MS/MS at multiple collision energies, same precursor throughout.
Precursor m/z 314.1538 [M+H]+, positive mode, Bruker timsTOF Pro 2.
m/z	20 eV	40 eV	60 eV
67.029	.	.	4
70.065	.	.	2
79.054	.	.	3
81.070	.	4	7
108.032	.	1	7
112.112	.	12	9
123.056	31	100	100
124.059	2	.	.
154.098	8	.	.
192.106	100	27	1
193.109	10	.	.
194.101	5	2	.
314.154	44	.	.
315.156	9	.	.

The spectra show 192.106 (C8H18NO2S+) as the strongest signal at low energy, with 123.056 (C6H7N2O+) taking its place at high energy.
1. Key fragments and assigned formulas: 192.106 C8H18NO2S+; 123.056 C6H7N2O+; 112.112 C7H14N+
2. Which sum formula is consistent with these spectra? C14H23N3O3S
3. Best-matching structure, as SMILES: CCc1cc(C(=O)N(C)C2CCCCC2S(C)(=O)=O)[nH]n1
